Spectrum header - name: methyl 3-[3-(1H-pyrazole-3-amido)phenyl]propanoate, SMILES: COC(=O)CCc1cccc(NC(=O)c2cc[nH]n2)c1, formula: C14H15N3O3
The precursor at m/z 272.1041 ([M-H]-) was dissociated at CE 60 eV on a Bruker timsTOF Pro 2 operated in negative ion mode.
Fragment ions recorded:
67.0318 (435, C3H3N2-), 91.0433 (231, C6H5N-), 115.0425 (57, C8H5N-), 118.0661 (485, C8H8N-), 128.0504 (50, C9H6N-), 129.0573 (249), 144.0448 (80, C9H6NO-), 146.0606 (999, C9H8NO-)
